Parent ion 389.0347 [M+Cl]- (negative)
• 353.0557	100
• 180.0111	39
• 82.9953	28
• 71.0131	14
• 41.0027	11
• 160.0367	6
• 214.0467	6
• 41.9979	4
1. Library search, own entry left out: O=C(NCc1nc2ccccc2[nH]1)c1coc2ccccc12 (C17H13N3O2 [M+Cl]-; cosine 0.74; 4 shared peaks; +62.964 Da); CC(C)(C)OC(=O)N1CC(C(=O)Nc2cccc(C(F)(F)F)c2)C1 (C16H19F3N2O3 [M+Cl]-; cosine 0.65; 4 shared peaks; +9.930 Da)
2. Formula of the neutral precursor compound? C16H13F3N2O2S
3. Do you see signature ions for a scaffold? 41.9979 = cyanate
4. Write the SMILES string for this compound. O=C(Nc1ccccc1C(F)(F)F)C1CN(C(=O)c2cccs2)C1
5. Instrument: Orbitrap ID-X
6. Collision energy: stepped or merged NCE 15/20/60
